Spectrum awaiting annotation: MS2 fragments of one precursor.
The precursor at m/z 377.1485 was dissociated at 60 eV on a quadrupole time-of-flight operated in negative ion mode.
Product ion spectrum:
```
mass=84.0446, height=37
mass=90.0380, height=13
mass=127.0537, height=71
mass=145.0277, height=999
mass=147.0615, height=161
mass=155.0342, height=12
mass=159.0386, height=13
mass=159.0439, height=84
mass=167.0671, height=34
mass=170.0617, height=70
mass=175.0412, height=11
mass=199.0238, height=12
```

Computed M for [M-H]-: 377.1485 + 1.0073 = 378.1558
Taking C20H21F3N2O2 from the 97 candidates at 10 ppm (+0.7 ppm error, RDBE 10).
Reading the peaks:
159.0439 C10H7O2-, loss of C10H13F3N2
145.0277 C7H4F3-, loss of C13H16N2O2
84.0446 C4H6NO-, loss of C16H14F3NO
Fragmentation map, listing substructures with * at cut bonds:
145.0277 *c1cccc(C(F)(F)F)c1
All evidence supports C20H21F3N2O2 with the connectivity c1ccccc1C(CC(=O)NC(C)c1cccc(C(F)(F)F)c1)NC(C)=O.
